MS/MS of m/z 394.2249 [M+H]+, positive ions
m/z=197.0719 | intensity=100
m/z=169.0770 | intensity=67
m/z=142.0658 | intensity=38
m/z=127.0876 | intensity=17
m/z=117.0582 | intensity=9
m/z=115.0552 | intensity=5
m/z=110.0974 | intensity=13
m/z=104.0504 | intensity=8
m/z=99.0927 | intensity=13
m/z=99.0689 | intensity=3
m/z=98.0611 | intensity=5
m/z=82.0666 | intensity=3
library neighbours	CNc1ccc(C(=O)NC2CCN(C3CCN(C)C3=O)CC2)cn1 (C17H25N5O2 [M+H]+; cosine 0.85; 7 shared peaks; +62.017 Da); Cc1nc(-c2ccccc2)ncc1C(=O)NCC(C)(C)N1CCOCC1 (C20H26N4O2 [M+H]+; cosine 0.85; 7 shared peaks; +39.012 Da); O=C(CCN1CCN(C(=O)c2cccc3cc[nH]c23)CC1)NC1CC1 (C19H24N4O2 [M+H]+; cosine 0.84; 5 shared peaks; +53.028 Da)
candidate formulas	C22H27N5O2 (+2.9 ppm), C22H35NOS2 (+4.1 ppm), C17H27F4N5O (+6.2 ppm), C16H29F6N3O (-9.8 ppm); 46 CHNOPSFCl formulas within 10 ppm
formula	C22H27N5O2
groups	amide; lactam; tertiary amine; benzene ring; piperidine; pyrimidine
smiles	CN1CCC(N2CCC(NC(=O)c3cnc(-c4ccccc4)nc3C)CC2)C1=O
instrument	Bruker timsTOF Pro 2
collision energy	60 eV
ccs	205.0
